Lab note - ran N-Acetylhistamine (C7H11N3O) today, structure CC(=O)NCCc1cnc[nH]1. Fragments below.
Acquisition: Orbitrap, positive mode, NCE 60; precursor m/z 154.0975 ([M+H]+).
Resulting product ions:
BIG PEAKS (30-100%): 68.0493 [C4H6N+]; 95.0603 [C5H7N2+]. MID-SIZE PEAKS (5-30%): 43.0178 [C2H3O+]; 83.0602 [C4H7N2+]. SMALL PEAKS (0-5%): 41.0386.
